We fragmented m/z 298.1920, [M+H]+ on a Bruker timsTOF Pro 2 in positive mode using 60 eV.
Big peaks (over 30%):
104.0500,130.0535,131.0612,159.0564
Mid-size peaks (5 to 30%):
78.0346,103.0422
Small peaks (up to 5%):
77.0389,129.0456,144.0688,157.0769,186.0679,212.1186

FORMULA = C18H23N3O
RDBE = 9
SMILES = CC(C)(C)C1CCN(C(=O)c2ccnc3ccncc23)CC1
